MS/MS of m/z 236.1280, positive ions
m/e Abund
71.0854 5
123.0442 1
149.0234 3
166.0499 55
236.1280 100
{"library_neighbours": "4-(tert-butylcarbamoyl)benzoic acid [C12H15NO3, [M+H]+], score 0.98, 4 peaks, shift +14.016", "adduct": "[M+H]+", "neutral_mass": "235.1208", "formula": "C13H17NO3", "fragments": "166.0499 C8H8NO3+, 149.0234 C8H5O3+, 71.0854 C5H11+", "rdbe": "6", "name": "4-[(2,2-dimethylpropyl)carbamoyl]benzoic acid", "smiles": "CC(C)(C)CNC(=O)c1ccc(C(=O)O)cc1", "instrument": "Orbitrap ID-X", "collision_energy": "20% (normalized)"}
